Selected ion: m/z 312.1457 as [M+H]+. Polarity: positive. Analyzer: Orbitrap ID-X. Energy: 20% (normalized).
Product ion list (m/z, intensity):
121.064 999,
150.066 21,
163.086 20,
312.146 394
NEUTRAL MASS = 311.1382
PRECURSOR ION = C16H18N5O2+
FRAGMENTS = 121.064 C8H9O+
DIAGNOSTIC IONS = 121.064 = methoxybenzyl
FORMULA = C16H17N5O2
RDBE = 11
GROUPS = methoxy, benzene ring
SMILES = COc1ccc(Cc2noc(C3CCc4ncnn4C3)n2)cc1
